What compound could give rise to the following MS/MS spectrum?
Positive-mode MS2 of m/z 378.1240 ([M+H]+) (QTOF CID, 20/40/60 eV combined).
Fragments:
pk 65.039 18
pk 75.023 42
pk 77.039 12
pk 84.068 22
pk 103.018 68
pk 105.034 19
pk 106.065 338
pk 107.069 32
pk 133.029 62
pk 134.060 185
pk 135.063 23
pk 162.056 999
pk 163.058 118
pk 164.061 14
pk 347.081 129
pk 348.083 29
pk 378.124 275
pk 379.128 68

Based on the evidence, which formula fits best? C16H19N5O4S
Annotation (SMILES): CNC(=O)c1cccc(C(=O)N2CCN(S(=O)(=O)c3cc[nH]n3)CC2)c1
